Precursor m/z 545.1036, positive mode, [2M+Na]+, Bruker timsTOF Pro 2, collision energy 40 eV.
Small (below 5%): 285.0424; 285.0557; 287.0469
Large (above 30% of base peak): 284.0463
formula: C12H11N3O2S
